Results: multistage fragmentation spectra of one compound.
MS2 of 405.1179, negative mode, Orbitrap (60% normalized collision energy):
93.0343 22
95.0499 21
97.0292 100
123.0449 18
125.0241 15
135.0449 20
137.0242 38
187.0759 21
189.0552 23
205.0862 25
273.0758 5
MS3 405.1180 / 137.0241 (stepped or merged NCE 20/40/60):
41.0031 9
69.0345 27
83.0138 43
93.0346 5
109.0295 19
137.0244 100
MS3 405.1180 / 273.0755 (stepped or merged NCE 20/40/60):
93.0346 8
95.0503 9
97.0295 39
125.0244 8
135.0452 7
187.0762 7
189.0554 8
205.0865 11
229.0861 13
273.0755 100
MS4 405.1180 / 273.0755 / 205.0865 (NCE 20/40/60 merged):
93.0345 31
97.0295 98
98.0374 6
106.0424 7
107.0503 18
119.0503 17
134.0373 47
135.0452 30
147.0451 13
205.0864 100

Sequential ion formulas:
C20H21O9-, minus C13H16O6 gives C7H5O3-
C20H21O9-, minus C5H8O4 gives C15H13O5-, minus C3O2 gives C12H13O3-
ADDUCT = [M-H]-
FORMULA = C20H22O9
SMILES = Oc1ccc(C2Oc3cc(OC4OC(CO)C(O)C4O)cc(O)c3CC2O)cc1
